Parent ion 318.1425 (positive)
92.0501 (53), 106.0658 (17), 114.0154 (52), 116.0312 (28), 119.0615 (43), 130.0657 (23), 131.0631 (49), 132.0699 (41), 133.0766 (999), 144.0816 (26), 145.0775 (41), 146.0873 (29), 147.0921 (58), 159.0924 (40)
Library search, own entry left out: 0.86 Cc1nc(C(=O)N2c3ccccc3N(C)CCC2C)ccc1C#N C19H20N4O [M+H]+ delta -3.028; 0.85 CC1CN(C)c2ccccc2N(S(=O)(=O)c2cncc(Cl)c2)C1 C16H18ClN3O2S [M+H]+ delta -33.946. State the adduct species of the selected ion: [M+H]+. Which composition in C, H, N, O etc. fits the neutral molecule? C17H17F2N3O. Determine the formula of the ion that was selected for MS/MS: C17H18F2N3O+. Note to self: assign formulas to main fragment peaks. 147.0921 C9H11N2+, 114.0154 C5H2F2N+. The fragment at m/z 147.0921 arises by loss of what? C8H7F2NO. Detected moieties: amide; aniline nitrogen; benzene ring; pyridine; aryl fluoride. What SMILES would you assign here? CC1CN(C)c2ccccc2N(C(=O)c2ncc(F)cc2F)C1. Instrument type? Bruker timsTOF Pro 2. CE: 60 eV. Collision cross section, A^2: 164.4.
